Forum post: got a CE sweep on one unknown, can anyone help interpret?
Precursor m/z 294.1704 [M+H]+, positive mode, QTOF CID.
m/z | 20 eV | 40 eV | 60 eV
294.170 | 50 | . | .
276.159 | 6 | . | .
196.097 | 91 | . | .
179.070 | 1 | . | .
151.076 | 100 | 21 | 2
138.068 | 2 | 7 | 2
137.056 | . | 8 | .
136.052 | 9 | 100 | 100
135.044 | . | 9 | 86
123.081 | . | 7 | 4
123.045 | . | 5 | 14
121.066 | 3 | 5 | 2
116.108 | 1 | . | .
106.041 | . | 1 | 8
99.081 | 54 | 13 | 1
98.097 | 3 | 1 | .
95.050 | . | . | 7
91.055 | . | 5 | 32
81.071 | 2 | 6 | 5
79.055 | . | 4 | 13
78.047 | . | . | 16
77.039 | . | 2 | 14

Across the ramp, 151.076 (C9H11O2+) is the base peak at the low end and 136.052 (C8H8O2+) at the high end.
{"fragments": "196.097 C10H14NO3+, 151.076 C9H11O2+, 136.052 C8H8O2+, 135.044 C8H7O2+, 123.045 C7H7O2+, 99.081 C6H11O+, 91.055 C7H7+, 79.055 C6H7+", "formula": "C16H23NO4", "smiles": "COc1cc(C)ccc1OCC(=O)NCC1(C)CCCO1"}
